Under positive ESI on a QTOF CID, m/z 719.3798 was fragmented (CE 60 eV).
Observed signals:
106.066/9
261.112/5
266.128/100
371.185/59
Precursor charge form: [2M+Na]+. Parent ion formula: C42H48N8NaO2+. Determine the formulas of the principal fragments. 371.185 C21H24N4NaO+, 261.112 C14H14N4Na+, 106.066 C7H8N+. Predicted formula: C21H24N4O. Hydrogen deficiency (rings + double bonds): 12. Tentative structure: O=C(CCC1CCC1)Nc1nc2ccccc2n1CCc1ccccn1. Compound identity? 3-cyclobutyl-N-{1-[2-(pyridin-2-yl)ethyl]-1H-1,3-benzodiazol-2-yl}propanamide.
